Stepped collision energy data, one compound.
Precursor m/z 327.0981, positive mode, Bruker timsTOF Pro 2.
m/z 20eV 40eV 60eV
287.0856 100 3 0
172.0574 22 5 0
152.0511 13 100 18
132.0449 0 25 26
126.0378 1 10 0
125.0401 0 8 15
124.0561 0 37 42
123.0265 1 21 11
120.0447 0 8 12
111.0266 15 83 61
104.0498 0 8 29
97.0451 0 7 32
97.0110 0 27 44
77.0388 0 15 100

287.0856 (C15H15N2O2S+) is most intense at low collision energy but is overtaken by 77.0388 (C6H5+) at high collision energy.
- Which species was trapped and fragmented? [M+H]+
- Formula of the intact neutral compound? C15H16F2N2O2S
- Identify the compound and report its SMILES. O=C(CNc1ccccc1OC(F)F)NCCc1cccs1
- Title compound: 2-{[2-(difluoromethoxy)phenyl]amino}-N-[2-(thiophen-2-yl)ethyl]acetamide
